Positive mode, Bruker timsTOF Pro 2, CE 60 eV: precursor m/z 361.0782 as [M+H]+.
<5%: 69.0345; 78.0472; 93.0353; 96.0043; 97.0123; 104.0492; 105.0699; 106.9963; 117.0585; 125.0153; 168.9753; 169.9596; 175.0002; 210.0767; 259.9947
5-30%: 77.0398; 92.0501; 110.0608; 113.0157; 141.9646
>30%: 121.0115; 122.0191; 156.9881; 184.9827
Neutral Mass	360.0699
Formula	C18H17ClN2O2S
Rdbe	11
Groups	amide; thioether; benzene ring; aryl chloride
Name	2-chloro-N-(3-cyclopropaneamidophenyl)-5-(methylsulfanyl)benzamide
Smiles	CSc1ccc(Cl)c(C(=O)Nc2cccc(NC(=O)C3CC3)c2)c1
